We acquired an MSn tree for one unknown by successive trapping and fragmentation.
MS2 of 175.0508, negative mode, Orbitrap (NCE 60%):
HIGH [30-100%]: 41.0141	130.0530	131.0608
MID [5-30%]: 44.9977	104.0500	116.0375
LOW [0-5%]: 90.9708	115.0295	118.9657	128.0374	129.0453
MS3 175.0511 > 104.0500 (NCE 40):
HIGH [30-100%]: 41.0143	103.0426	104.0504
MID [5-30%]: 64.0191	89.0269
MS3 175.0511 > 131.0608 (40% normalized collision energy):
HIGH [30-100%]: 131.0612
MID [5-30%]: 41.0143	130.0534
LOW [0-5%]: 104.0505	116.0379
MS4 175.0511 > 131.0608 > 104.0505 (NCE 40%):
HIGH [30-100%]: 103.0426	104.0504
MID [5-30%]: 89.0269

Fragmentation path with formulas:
C9H7N2O2- -(CO2)-> C8H7N2- -(CHN)-> C7H6N-
1. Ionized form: [M-H]-
2. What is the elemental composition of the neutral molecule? C9H8N2O2
3. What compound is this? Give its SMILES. Cc1cc(C(=O)O)c2[nH]ncc2c1
4. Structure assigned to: 5-methyl-1H-indazole-7-carboxylic acid
